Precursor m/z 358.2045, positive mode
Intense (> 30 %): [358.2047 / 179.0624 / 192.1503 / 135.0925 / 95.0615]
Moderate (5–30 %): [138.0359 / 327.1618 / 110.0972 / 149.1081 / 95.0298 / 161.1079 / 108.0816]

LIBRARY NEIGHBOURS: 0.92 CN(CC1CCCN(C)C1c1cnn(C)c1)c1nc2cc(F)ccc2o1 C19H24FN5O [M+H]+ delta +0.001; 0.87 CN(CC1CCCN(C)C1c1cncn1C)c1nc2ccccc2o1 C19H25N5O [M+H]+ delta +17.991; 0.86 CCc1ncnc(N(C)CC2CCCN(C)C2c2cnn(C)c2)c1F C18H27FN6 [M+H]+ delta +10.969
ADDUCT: [M+H]+
NEUTRAL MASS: 357.1965
FORMULA: C19H24FN5O
FRAGMENTS: 327.1618 C18H20FN4O+; 179.0624 C9H8FN2O+; 138.0359 C7H5FNO+
SMILES: CN(CC1CCCN(C)C1c1cnn(C)c1)c1nc2c(F)cccc2o1
INSTRUMENT: Bruker timsTOF Pro 2
COLLISION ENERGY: stepped 20/40/60 eV
CCS: 182.1
